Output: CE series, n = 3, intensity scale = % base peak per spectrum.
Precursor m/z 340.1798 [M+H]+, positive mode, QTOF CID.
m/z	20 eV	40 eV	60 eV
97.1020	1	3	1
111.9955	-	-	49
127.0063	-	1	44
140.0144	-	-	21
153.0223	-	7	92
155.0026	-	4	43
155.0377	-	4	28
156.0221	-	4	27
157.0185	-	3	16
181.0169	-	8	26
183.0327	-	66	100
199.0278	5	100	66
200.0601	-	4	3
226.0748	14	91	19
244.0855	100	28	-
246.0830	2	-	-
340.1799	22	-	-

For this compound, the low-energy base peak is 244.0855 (C10H15ClN3O2+) and the high-energy base peak is 183.0327 (C8H8ClN2O+).
Peak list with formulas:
244.0855 C10H15ClN3O2+, 226.0748 C10H13ClN3O+, 199.0278 C8H8ClN2O2+, 183.0327 C8H8ClN2O+, 181.0169 C8H6ClN2O+, 157.0185 C6H6ClN2O+, 156.0221 C7H7ClNO+, 155.0377 C7H8ClN2+
Based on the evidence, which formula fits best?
C17H26ClN3O2
Candidate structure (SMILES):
CN(C)C(=O)c1cnc(NCCOC2CCCCCC2)c(Cl)c1
What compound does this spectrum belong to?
5-chloro-6-{[2-(cycloheptyloxy)ethyl]amino}-N,N-dimethylpyridine-3-carboxamide
